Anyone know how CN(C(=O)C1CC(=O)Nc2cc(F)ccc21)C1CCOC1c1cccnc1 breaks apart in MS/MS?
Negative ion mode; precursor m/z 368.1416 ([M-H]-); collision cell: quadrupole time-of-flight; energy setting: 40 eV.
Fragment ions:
over 30%	162.036 [C9H5FNO-] 164.051 221.073 [C11H10FN2O2-]
5 to 30%	146.041 [C9H5FN-] 150.034 190.031 [C10H5FNO2-] 368.142 [C20H19FN3O3-]
up to 5%	78.036 134.038 147.093 [C9H11N2-] 149.025 [C8H5O3-] 281.111 [C17H14FN2O-]
Collision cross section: 176.5
